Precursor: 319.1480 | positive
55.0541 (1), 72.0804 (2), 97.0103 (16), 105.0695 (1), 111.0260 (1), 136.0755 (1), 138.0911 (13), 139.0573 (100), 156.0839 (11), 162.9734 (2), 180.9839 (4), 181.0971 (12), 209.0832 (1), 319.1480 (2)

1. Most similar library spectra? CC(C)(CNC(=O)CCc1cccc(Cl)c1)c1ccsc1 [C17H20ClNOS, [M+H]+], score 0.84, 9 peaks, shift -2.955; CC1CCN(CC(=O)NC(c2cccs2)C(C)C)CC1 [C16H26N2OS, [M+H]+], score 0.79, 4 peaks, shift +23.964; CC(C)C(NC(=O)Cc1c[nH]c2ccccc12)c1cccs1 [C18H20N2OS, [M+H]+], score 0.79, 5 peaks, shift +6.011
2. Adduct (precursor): [M+H]+
3. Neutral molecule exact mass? 318.1402
4. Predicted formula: C17H22N2O2S
5. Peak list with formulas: 181.0971 C9H13N2O2+, 156.0839 C8H14NS+, 139.0573 C8H11S+, 138.0911 C8H12NO+
6. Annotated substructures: urea; benzene ring; thiophene
7. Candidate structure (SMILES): CCOc1ccc(NC(=O)NCC(C)(C)c2ccsc2)cc1
8. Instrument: Orbitrap ID-X
9. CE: NCE 30%
